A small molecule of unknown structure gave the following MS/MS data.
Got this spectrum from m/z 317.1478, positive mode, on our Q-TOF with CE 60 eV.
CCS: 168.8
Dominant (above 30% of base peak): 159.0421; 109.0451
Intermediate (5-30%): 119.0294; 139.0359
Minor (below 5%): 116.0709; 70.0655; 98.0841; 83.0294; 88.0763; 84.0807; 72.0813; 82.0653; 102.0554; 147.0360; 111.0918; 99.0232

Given [M+H]+, one obtains M = 317.1478 - 1.0073 = 316.1405 Da.
43 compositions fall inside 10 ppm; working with C15H19F3N2O2 (+2.1 ppm; RDBE 6).
Fragments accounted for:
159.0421 C8H6F3+, loss of C7H14N2O2
139.0359 C8H5F2+, loss of C7H15FN2O2
119.0294 C8H4F+, loss of C7H16F2N2O2
116.0709 C5H10NO2+, loss of C10H10F3N
109.0451 C7H6F+, loss of C8H14F2N2O2
Identified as 2-(4-{[4-(trifluoromethyl)phenyl]methyl}-1,4-diazepan-1-yl)acetic acid (C15H19F3N2O2); SMILES: O=C(O)CN1CCCN(Cc2ccc(C(F)(F)F)cc2)CC1
